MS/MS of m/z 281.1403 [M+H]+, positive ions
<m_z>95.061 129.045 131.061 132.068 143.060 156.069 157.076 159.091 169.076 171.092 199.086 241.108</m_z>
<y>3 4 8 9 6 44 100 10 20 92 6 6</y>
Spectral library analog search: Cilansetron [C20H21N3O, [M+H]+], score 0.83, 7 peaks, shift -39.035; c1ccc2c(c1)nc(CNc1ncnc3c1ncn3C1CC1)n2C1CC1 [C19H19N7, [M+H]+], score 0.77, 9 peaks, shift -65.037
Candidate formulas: C13H25FOS2 (-0.2 ppm), C16H16N4O (+2.2 ppm), C13H22F2O2S (+7.7 ppm), C13H20N4OS (-9.8 ppm); 19 CHNOPSFCl formulas within 10 ppm
Formula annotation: C16H16N4O
What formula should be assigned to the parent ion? C16H17N4O+
Fragment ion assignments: 171.092 C11H11N2+; 169.076 C11H9N2+; 159.091 C10H11N2+; 157.076 C10H9N2+; 156.069 C10H8N2+
Annotation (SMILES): c1ccc2c(c1)nc(C1CC1)n2Cc1nc(C2CC2)no1
Which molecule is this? 2-cyclopropyl-1-[(3-cyclopropyl-1,2,4-oxadiazol-5-yl)methyl]-1H-1,3-benzodiazole
Which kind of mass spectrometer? Bruker timsTOF Pro 2
CE: 40 eV
CCS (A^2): 167.6
